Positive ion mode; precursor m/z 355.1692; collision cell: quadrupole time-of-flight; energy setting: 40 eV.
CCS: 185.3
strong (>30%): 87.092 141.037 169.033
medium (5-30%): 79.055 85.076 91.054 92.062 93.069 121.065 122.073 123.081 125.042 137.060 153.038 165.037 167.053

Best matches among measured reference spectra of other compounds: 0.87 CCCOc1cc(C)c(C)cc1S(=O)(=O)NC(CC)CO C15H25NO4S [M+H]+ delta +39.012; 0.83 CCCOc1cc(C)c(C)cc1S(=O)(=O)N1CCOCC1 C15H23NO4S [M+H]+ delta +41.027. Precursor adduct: [M+H]+. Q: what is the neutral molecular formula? C17H26N2O4S. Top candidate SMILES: CCCOc1cc(C)c(C)cc1S(=O)(=O)N1CCN(C(C)=O)CC1. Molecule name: 1-[4-(4,5-dimethyl-2-propoxybenzenesulfonyl)piperazin-1-yl]ethan-1-one.
